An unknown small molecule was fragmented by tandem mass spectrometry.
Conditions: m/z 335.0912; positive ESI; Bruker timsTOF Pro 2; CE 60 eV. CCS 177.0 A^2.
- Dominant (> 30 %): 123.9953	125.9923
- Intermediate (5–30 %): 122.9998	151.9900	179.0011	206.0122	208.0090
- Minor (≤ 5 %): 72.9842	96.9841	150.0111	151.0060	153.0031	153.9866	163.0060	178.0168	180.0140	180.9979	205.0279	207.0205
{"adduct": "[M+H]+", "formula": "C15H15ClN4O3", "name": "methyl 1-({[5-chloro-2-(1H-1,2,4-triazol-1-yl)phenyl]formamido}methyl)cyclopropane-1-carboxylate", "smiles": "COC(=O)C1(CNC(=O)c2cc(Cl)ccc2-n2cncn2)CC1"}
